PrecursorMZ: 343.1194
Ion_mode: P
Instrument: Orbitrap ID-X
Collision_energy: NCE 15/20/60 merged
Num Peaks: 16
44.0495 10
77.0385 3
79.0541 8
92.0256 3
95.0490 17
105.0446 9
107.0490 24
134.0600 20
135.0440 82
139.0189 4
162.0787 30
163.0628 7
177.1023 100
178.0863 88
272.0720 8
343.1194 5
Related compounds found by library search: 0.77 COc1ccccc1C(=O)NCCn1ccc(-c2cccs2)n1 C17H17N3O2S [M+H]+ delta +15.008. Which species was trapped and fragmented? [M+H]+. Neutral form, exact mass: 342.1128. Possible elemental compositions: C13H19F4N2O2P (+0.3 ppm), C17H15FN4O3 (-2.0 ppm), C10H21ClFN6O2P (-4.4 ppm); 41 CHNOPSFCl formulas within 5 ppm. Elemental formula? C17H15FN4O3. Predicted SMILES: COc1ccccc1C(=O)NCCn1nnc2ccc(F)cc2c1=O.
